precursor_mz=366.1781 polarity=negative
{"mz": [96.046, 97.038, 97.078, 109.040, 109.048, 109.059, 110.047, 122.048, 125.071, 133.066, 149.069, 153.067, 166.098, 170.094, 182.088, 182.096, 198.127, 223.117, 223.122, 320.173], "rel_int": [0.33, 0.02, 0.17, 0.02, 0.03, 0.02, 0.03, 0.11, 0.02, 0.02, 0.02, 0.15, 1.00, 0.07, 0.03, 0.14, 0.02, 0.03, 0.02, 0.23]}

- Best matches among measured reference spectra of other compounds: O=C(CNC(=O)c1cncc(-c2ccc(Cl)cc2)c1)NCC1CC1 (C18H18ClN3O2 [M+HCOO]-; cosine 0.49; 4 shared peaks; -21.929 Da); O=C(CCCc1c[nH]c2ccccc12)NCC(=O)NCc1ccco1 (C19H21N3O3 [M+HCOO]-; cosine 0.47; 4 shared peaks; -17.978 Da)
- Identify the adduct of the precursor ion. [M+HCOO]-
- What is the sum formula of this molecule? C15H23N5O3
- Which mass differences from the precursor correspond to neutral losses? CH2O2 (formic acid from the adduct) to 320.173
- Total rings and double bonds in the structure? 7
- What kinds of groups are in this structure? lactam, urea, piperidine
- Connectivity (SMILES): C1(c2nc(C)no2)CCN(C(=O)NC2CCC(=O)N(C)C2)CC1
- MS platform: Bruker timsTOF Pro 2
- Collision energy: 40 eV
- Collision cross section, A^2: 197.1
